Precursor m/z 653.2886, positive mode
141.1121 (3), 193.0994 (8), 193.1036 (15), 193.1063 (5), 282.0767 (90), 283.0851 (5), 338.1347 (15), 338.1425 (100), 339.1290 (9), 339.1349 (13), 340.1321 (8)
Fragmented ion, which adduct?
[2M+Na]+
What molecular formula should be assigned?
C16H18FN5O
Structure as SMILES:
Fc1cccc(CNC(=O)Nc2nn(C(C)(C)C)cc2C#N)c1
Instrument:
Bruker timsTOF Pro 2
Collision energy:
60 eV
Collision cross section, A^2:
253.0
